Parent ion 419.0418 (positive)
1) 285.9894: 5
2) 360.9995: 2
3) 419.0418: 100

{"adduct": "[M+H]+", "neutral_mass": "418.0351", "formula": "C19H19BrN2O2S", "precursor_ion": "C19H20BrN2O2S+", "smiles": "COc1ccccc1N=c1scc(-c2ccc(Br)cc2)n1CCCO", "instrument": "Orbitrap ID-X", "collision_energy": "NCE 20%"}
